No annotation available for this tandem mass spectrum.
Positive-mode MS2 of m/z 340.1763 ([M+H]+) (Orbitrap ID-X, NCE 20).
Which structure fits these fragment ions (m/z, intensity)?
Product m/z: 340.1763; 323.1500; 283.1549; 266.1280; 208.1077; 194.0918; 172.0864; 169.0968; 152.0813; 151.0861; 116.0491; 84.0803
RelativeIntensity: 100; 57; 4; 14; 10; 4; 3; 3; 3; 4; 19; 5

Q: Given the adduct [M+H]+, what is the neutral mass? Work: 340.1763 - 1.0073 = 339.1690 Da.
Exam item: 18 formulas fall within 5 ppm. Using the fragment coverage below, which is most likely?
C13H22ClN9 +1.0 ppm, 98%
C18H21N5O2 -1.5 ppm, 100%
C15H22FN5O3 -4.8 ppm, 89%
Tied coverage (C18H21N5O2 / C13H22ClN9). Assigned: C18H21N5O2 | -1.5 ppm | RDBE 11
Candidate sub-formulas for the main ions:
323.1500 C18H19N4O2+, loss of ammonia (H3N)
283.1549 C16H19N4O+, loss of C2H3NO
266.1280 C16H16N3O+, loss of C2H6N2O
208.1077 C10H14N3O2+, loss of C8H8N2
194.0918 C9H12N3O2+, loss of C9H10N2
116.0491 C8H6N+, loss of C10H16N4O2
84.0803 C5H10N+, loss of C13H12N4O2; tetrahydropyridinium (piperidine type)
What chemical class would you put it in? Benzenoids > Benzene and substituted derivatives > Benzonitriles
Compound: Alogliptin. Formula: C18H21N5O2. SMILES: Cn1c(=O)cc(N2CCCC(N)C2)n(Cc2ccccc2C#N)c1=O.
